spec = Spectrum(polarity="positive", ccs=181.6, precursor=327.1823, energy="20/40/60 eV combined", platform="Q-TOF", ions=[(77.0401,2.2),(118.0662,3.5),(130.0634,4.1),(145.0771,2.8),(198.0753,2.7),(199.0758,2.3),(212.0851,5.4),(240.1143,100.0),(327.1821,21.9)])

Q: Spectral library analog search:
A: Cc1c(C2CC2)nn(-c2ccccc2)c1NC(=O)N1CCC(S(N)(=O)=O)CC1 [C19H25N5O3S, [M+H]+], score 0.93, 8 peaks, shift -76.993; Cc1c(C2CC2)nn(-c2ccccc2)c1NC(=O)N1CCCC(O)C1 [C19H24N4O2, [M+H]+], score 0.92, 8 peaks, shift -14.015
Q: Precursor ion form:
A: [M+H]+
Q: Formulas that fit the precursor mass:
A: C12H28Cl2N6 (-0.7 ppm), C18H22N4O2 (+2.3 ppm), C15H28F2O3S (+7.1 ppm); 33 CHNOPSFCl formulas within 10 ppm
Q: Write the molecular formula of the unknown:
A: C18H22N4O2
Q: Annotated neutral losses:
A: C4H9NO (morpholine) to 240.1143
Q: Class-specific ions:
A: 77.0401 = phenyl
Q: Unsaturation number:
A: 10
Q: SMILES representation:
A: Cc1c(C2CC2)nn(-c2ccccc2)c1NC(=O)N1CCOCC1
